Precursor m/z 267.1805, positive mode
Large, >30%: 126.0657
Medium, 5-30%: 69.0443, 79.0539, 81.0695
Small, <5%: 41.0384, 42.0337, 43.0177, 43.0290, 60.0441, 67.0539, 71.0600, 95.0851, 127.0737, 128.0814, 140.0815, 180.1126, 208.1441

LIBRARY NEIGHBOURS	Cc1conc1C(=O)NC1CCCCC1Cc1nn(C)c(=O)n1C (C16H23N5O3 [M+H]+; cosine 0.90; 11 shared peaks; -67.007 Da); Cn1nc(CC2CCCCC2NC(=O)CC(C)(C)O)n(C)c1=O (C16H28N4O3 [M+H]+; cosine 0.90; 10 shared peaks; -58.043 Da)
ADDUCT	[M+H]+
FORMULA	C13H22N4O2
SMILES	CC(=O)NC1CCCCC1Cc1nn(C)c(=O)n1C
INSTRUMENT	Orbitrap ID-X
COLLISION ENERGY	NCE 60
